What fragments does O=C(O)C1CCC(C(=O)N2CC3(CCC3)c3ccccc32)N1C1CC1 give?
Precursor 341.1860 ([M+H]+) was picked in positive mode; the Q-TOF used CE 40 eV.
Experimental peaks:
154.0868 [1000]
108.0813 [289]
110.0970 [111]
126.0919 [50]
200.1435 [37]
172.1129 [27]
81.0708 [23]
160.1136 [22]
80.0505 [21]
